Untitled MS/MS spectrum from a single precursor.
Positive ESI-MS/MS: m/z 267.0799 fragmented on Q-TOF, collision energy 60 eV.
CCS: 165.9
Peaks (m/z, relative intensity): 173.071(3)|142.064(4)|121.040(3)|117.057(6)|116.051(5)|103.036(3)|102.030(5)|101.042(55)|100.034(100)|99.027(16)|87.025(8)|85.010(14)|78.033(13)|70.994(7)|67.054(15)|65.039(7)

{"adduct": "[M+H]+", "formula": "C12H14N2O3S", "smiles": "c1cc(C(=O)NCC2CCCS2)cnc1C(=O)O", "name": "5-{[(thiolan-2-yl)methyl]carbamoyl}pyridine-2-carboxylic acid"}
